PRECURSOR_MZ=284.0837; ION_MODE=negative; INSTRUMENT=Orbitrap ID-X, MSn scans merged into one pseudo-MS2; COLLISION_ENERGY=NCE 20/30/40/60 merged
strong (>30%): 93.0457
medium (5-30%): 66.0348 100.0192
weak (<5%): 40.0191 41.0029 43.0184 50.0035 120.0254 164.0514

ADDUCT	[M-H]-
NEUTRAL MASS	285.0914
CANDIDATE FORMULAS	C12H16ClF4N (+0.8 ppm), C15H12FN3O2 (-1.3 ppm), C17H16ClNO (-3.7 ppm), C11H21Cl2NO3 (+4.0 ppm), C10H21ClNO4P (+4.6 ppm); 18 CHNOPSFCl formulas within 5 ppm
FORMULA	C15H12FN3O2
FRAGMENTS	164.0514 C9H7FNO-, 120.0254 C7H3FN-, 100.0192 C7H2N-, 93.0457 C5H5N2-
GROUPS	amide, benzene ring, pyridine, aryl fluoride
SMILES	O=C(Nc1cccnc1)C1CC(c2ccc(F)cc2)=NO1
